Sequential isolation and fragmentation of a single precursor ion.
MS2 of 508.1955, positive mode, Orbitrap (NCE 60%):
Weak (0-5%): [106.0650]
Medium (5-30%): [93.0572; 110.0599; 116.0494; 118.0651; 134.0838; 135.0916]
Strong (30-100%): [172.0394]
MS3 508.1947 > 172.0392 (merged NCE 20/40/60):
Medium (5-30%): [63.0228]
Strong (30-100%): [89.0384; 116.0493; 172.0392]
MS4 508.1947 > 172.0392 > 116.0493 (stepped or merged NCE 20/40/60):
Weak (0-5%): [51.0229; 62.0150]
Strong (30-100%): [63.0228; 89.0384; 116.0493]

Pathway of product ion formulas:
C27H25F3N5O2+ -(C17H19F3N4)-> C10H6NO2+ -(C2O2)-> C8H6N+
Anyone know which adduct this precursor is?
[M+H]+
Elemental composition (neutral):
C27H24F3N5O2
State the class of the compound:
Benzenoids > Benzene and substituted derivatives > Anilides
Enter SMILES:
O=C(Nc1cc(C(F)(F)F)ccc1N1CCN(Cc2ccccn2)CC1)c1ccc(-c2ccncc2)o1
Identify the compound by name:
SPHINX31
